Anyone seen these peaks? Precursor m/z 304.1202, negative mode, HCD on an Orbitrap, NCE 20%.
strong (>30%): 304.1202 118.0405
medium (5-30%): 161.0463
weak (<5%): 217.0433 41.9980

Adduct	[M-H]-
Candidate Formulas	C17H15N5O (-0.6 ppm), C9H19N7O3S (+1.5 ppm), C14H21F2NO2S (+4.5 ppm); 16 CHNOPSFCl formulas within 5 ppm
Formula	C17H15N5O
Fragments	161.0463 C7H5N4O-, 118.0405 C6H4N3-, 41.9980 CNO-
Diagnostic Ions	41.9980 = cyanate
Smiles	O=C(NCCc1c[nH]c2ccccc12)c1ccc2nccn2n1
